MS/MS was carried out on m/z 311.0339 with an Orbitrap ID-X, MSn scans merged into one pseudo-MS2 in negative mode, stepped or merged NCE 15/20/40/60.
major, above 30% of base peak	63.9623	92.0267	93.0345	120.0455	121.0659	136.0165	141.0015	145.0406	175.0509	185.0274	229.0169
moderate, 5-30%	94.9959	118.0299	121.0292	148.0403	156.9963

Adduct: [M-H]-
Neutral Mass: 312.0416
Formula: C12H12N2O6S
Fragments: 185.0274 C8H9O3S-; 141.0015 C6H5O2S-; 121.0659 C8H9O-
Smiles: CCOc1ccc(S(=O)(=O)Nc2cnoc2)cc1C(=O)O
